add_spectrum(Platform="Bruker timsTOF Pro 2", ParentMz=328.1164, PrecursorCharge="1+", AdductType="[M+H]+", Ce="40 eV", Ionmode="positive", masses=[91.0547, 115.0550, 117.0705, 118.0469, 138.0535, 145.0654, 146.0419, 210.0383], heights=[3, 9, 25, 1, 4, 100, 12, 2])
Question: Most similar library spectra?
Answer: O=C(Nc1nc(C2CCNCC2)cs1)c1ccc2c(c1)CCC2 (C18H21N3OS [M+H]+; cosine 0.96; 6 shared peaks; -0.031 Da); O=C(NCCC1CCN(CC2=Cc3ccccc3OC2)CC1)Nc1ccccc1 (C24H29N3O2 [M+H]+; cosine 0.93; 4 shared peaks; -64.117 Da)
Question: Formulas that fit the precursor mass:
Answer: C11H19F6NOS (-0.1 ppm), C16H16F3NO3 (+2.7 ppm), C14H18F5NS (+3.4 ppm), C9H22ClN7S2 (+7.5 ppm); 53 CHNOPSFCl formulas within 10 ppm
Question: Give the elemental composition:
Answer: C16H16F3NO3
Question: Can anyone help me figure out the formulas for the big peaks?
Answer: 145.0654 C10H9O+; 138.0535 C5H7F3N+; 91.0547 C7H7+
Question: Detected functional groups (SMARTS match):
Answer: carboxylic acid, amide, benzene ring, pyrrolidine, trifluoromethyl
Question: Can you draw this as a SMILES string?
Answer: O=C(c1ccc2c(c1)CCC2)N1CCC(C(=O)O)(C(F)(F)F)C1
Question: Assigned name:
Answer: 1-(2,3-dihydro-1H-indene-5-carbonyl)-3-(trifluoromethyl)pyrrolidine-3-carboxylic acid
